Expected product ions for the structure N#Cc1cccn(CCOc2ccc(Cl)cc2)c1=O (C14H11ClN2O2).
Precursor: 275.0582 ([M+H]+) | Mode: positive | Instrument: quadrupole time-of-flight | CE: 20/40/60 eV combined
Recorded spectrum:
strong (>30%): 121.040 147.056
medium (5-30%): 91.055 93.045 103.030 111.001 275.059
weak (<5%): 76.018 120.058 155.026
Ion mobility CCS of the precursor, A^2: 163.3
